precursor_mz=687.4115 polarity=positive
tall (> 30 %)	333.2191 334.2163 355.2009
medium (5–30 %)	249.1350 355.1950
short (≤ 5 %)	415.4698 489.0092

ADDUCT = [2M+Na]+
FORMULA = C19H28N2O3
INSTRUMENT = Bruker timsTOF Pro 2
COLLISION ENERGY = 40 eV
CCS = 261.0
